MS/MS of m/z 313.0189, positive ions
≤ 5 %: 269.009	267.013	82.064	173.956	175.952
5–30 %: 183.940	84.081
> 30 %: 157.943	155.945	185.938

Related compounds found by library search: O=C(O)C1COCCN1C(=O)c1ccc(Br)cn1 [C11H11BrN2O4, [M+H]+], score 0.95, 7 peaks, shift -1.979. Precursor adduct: [M+H]+. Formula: C12H13BrN2O3. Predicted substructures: carboxylic acid; amide; pyridine; pyrrolidine; aryl bromide. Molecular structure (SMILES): CC1(C(=O)O)CCN(C(=O)c2ccc(Br)cn2)C1. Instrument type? Bruker timsTOF Pro 2. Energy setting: 40 eV. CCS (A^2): 158.3.
